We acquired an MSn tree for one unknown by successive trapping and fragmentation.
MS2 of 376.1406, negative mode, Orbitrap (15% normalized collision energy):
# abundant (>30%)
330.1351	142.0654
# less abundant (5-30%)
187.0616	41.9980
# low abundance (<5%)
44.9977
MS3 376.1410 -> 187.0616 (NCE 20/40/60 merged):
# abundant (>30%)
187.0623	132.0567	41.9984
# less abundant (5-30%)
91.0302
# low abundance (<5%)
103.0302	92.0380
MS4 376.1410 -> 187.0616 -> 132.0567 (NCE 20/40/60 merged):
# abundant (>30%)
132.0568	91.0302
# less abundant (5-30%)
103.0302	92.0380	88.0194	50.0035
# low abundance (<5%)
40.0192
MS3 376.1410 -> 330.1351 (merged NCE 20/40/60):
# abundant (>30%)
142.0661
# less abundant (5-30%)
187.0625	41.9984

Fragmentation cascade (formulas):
C20H18N5O3- -(C11H11NO2)-> C9H7N4O- -(C2HNO)-> C7H6N3-
C20H18N5O3- -(CH2O2)-> C19H16N5O-
1. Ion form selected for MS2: [M+HCOO]-
2. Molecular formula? C19H17N5O
3. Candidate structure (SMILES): c1(NC(=O)NCCc2nnc3ccccn23)cccc2ccccc12
4. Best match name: 1-naphthalen-1-yl-3-[2-([1,2,4]triazolo[4,3-a]pyridin-3-yl)ethyl]urea
